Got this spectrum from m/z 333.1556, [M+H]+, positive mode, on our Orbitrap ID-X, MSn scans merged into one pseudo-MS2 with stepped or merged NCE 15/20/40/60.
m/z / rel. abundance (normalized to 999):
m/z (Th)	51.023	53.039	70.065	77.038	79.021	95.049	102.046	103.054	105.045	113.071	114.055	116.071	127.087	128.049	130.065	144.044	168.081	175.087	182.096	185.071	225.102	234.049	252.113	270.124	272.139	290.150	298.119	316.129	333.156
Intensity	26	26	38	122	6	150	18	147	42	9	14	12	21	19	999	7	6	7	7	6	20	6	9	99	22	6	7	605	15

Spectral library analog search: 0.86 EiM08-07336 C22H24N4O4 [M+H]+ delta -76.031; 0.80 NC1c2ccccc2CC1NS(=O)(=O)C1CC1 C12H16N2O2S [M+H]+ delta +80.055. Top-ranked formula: C16H20N4O4. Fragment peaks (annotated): 316.129 C16H18N3O4+; 270.124 C15H16N3O2+; 130.065 C9H8N+; 77.038 C6H5+; 70.065 C4H8N+. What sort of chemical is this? Organic acids and derivatives > Carboxylic acids and derivatives > Amino acids, peptides, and analogues. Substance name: EiM08-11096. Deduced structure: NC(=O)NCCCC(NC(=O)Cn1ccc2ccccc21)C(=O)O.
